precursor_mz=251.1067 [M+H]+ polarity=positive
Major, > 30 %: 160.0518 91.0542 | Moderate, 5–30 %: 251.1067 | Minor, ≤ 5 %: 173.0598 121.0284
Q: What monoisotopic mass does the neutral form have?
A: 250.0994
Q: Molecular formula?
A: C17H14O2
Q: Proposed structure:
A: O=c1cc(CCc2ccccc2)oc2ccccc12
Q: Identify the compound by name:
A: 2-(2-Phenylethyl)chromone
Q: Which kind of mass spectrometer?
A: Orbitrap ID-X
Q: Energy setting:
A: NCE 45
